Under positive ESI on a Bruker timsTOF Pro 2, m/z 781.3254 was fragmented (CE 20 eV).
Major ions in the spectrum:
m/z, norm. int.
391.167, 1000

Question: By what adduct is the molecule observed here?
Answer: [2M+H]+
Question: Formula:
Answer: C23H22N2O4
Question: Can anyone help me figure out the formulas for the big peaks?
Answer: 391.167 C23H23N2O4+
